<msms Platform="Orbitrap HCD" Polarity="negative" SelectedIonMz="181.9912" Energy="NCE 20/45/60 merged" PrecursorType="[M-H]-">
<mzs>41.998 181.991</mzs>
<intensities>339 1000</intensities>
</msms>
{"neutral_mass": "182.9990", "formula": "C7H5NO3S", "diagnostic_ions": "41.998 = cyanate", "class": "Benzothiazoles", "smiles": "c12ccccc1S(=O)(=O)NC2=O", "name": "saccharin"}
